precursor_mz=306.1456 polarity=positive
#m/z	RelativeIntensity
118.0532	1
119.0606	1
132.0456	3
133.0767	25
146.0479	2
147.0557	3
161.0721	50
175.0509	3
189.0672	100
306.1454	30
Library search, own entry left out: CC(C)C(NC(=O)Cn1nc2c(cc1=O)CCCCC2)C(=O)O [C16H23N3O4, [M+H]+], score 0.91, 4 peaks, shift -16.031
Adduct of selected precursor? [M+H]+
Which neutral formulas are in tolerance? C10H22F3N3O2S (-0.5 ppm), C8H16F5N7 (-1.3 ppm), C15H19N3O4 (+2.5 ppm), C14H24ClNO4 (-3.5 ppm), C11H23F3NO3P (+5.1 ppm); 26 CHNOPSFCl formulas within 10 ppm
Anyone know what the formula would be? C15H19N3O4
What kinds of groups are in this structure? ester, amide, methoxy, benzene ring
Compound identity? methyl 4-{[2-(dimethylamino)-1,3-benzoxazol-5-yl]formamido}butanoate
Output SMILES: C(CCNC(=O)c1ccc2oc(N(C)C)nc2c1)C(=O)OC
Which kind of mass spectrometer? Bruker timsTOF Pro 2
Energy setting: 20/40/60 eV combined
CCS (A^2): 177.7
